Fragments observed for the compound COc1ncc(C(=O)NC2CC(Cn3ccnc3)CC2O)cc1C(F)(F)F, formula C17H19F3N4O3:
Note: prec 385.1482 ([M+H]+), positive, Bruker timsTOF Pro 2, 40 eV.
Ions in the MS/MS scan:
69.046:6[C3H5N2+] 79.055:3 97.066:6[C6H9O+] 163.001:3 176.032:2[C7H5F3NO+] 204.028:100[C8H5F3NO2+] 221.054:10[C8H8F3N2O2+] 385.150:2[C17H20F3N4O3+]
Ion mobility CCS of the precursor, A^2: 197.1
